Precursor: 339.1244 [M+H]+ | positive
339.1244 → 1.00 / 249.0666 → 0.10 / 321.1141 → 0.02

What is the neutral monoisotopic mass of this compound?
338.1179
Elemental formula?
C18H15FN4O2
Give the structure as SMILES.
Cc1cccc(NC(=O)c2ccc(=O)n(Cc3cccc(F)c3)n2)n1
Instrument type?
Orbitrap ID-X
Energy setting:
20% (normalized)
